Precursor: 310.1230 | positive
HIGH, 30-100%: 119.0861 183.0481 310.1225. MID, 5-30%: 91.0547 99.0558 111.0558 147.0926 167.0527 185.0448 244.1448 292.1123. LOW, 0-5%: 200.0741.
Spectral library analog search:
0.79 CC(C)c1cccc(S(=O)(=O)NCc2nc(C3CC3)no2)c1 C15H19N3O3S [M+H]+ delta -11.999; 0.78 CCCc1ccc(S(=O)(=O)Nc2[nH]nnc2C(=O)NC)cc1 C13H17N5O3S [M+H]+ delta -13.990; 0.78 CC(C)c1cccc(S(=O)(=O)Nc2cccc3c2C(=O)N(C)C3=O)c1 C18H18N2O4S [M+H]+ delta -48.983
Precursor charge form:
[M+H]+
Candidate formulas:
C14H17ClFN5 (+0.2 ppm), C14H19N3O3S (+3.3 ppm), C8H19ClF3N5O2 (-7.2 ppm), C14H22ClF2NS (+9.0 ppm); 39 CHNOPSFCl formulas within 10 ppm
Anyone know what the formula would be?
C14H19N3O3S
What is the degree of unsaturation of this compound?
7
Moieties:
sulfonamide, benzene ring
Which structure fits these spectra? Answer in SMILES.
Cc1noc(CCNS(=O)(=O)c2ccc(C(C)C)cc2)n1
MS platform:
Bruker timsTOF Pro 2
Which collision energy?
20 eV
Collision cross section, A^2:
173.9
